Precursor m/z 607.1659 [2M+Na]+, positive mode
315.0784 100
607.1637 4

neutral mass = 292.0882
formula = C14H16N2O3S
instrument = Bruker timsTOF Pro 2
collision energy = stepped 20/40/60 eV
ccs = 243.2
